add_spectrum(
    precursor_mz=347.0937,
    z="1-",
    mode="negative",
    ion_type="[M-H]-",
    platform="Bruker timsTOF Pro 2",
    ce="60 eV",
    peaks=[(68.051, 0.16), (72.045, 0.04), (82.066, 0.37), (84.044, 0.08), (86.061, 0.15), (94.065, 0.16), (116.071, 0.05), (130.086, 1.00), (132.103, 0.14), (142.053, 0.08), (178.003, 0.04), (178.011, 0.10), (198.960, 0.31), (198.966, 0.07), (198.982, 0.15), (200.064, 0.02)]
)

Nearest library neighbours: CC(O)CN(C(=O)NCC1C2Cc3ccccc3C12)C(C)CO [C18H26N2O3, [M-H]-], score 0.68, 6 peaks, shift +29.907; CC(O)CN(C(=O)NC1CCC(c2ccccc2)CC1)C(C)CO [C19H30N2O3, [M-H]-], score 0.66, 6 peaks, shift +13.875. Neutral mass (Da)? 348.1007. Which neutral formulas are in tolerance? C15H22Cl2N2O3 (+0.7 ppm), C11H22FO9P (+7.0 ppm), C10H18F2N2O9 (+8.4 ppm); 104 CHNOPSFCl formulas within 10 ppm. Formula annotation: C15H22Cl2N2O3. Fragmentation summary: 130.086 C6H12NO2-, 94.065 C6H8N-, 82.066 C5H8N-. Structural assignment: CC(O)CN(C(=O)NC(C)c1cc(Cl)ccc1Cl)C(C)CO. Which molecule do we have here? 1-[(1R)-1-(2,5-dichlorophenyl)ethyl]-3-(1-hydroxypropan-2-yl)-3-(2-hydroxypropyl)urea.
